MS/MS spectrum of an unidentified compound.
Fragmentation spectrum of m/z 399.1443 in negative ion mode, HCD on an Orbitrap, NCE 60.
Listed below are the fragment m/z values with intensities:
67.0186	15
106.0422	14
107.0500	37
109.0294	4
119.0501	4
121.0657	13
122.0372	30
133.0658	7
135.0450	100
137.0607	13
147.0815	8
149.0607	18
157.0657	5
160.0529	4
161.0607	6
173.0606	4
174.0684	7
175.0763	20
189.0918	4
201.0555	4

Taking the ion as [M-H]-, the neutral mass is 399.1443 + 1.0073 = 400.1516 Da.
The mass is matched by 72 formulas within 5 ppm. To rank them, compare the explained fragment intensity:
C17H25ClN4O5 +0.6 ppm, 100%
C16H25N4O6P +1.0 ppm, 100%
C20H26F2O4S -1.0 ppm, 100%
C22H24O7 -1.6 ppm, 100%
C23H25FO3S +1.8 ppm, 100%
Candidate C22H24O7 preferred (-1.6 ppm, RDBE 11); candidates such as C17H25ClN4O5 achieve the same coverage only with more heteroatom kinds.
Candidate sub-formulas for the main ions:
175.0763 C11H11O2-, loss of C11H12O5
149.0607 C9H9O2-, loss of C13H14O5
135.0450 C8H7O2-, loss of C14H16O5
122.0372 C7H6O2-, loss of C15H17O5
107.0500 C7H7O-, loss of C15H16O6
106.0422 C7H6O-, loss of C15H17O6
67.0186 C4H3O-, loss of C18H20O6
The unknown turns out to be Kasanosin C; its formula is C22H24O7 and its SMILES is O(C)c1cc(O)cc(C)c1C(=O)OC1(C)C(=O)C2=C(C=C(C=CC)OC2)CC1O.
What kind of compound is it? Azaphilones
